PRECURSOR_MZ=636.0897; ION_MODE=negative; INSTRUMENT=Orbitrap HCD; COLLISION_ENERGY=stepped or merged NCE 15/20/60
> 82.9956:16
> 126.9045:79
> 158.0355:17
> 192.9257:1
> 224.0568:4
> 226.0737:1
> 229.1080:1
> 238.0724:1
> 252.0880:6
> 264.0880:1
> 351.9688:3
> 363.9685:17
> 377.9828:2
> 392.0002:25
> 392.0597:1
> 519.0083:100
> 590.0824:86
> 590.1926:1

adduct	[M+HCOO]-
neutral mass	591.0913
formula	C23H26IN7O2S
class	Benzene and substituted derivatives / N-phenylureas
smiles	O=C(NCCCNc1nc(Nc2cccc(NC(=O)N3CCCC3)c2)ncc1I)c1cccs1
